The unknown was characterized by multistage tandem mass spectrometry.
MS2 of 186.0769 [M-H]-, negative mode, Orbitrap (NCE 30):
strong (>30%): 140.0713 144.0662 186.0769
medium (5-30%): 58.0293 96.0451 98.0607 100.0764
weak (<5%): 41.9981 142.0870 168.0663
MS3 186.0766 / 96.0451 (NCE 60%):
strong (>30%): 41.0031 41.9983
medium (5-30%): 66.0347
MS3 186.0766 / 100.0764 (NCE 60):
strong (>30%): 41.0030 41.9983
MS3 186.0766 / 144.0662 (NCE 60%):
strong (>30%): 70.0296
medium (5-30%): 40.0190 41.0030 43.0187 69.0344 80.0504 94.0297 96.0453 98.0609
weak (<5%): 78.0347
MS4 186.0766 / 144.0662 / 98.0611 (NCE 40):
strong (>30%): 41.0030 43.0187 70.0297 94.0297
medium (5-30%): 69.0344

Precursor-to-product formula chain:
C8H12NO4-, minus C3H6O3 gives C5H6NO-
C8H12NO4-, minus C3H2O3 gives C5H10NO-
C8H12NO4-, minus C2H2O gives C6H10NO3-, minus CH2O2 gives C5H8NO-
What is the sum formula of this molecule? C8H13NO4
Write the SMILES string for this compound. CC(=O)N1CCCC(O)(C(=O)O)C1
